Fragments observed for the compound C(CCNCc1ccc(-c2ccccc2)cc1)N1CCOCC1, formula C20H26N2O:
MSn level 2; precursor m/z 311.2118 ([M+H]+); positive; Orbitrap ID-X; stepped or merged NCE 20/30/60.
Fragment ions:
100.0755 0.057 "C5H10NO+"
128.1068 0.168 "C7H14NO+"
152.0620 0.043 "C12H8+"
165.0701 0.041 "C13H9+"
167.0854 1.000 "C13H11+"
224.1434 0.042 "C16H18N+"
311.2116 0.364 "C20H27N2O+"
